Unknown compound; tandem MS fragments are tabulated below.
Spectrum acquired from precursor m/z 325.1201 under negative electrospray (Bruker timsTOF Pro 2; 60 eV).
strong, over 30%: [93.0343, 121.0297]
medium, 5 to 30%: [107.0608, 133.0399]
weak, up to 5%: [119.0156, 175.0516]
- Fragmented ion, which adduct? [M-H]-
- Which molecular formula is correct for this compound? C18H18N2O4
- Annotation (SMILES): CC(=O)Nc1cccc(NC(=O)Cc2ccc3c(c2)OCCO3)c1
